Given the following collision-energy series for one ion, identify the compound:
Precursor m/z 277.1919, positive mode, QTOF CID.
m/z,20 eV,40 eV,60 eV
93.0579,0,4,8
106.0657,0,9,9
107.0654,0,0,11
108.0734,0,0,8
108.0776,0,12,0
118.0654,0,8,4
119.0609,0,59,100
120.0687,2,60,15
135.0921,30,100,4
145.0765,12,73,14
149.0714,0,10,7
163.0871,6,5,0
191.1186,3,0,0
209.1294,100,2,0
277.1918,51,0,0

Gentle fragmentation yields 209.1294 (C11H17N2O2+) as the main ion, while stronger fragmentation makes 119.0609 (C7H7N2+) the main ion.
- What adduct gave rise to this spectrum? [M+H]+
- Which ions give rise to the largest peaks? 209.1294 C11H17N2O2+; 145.0765 C9H9N2+; 135.0921 C8H11N2+; 120.0687 C7H8N2+; 119.0609 C7H7N2+
- Assigned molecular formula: C16H24N2O2
- Candidate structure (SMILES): CCOCC(=O)Nc1ccccc1N(C)C1CCCC1
- What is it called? N-{2-[cyclopentyl(methyl)amino]phenyl}-2-ethoxyacetamide
